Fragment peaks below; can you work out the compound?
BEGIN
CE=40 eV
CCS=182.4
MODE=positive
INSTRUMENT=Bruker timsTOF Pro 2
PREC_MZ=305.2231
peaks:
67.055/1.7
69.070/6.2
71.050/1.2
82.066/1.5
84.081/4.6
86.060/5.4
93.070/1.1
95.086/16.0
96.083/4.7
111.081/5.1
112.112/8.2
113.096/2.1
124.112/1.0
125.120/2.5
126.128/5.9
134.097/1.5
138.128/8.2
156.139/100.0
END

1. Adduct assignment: [M+H]+
2. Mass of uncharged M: 304.2151
3. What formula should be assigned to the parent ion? C18H29N2O2+
4. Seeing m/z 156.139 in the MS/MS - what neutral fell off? C9H11NO
5. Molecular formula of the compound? C18H28N2O2
6. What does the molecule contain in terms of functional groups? amide, alcohol, tertiary amine, benzene ring, pyrrolidine
7. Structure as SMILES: CCCC1(CO)CCN(CC(=O)Nc2cccc(CC)c2)C1
